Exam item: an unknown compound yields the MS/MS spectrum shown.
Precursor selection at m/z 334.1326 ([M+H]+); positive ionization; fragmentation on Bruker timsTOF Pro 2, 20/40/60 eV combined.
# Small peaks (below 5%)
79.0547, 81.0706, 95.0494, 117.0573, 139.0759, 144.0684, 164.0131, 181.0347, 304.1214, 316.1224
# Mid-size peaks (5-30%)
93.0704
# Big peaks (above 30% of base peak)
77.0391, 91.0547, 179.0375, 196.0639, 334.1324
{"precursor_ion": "C17H21ClN3O2+", "formula": "C17H20ClN3O2", "rdbe": "9", "groups": "amide, benzene ring, imidazole, aryl chloride", "smiles": "Cn1c(CNC(=O)C2CC23CCOCC3)nc2cc(Cl)ccc21"}
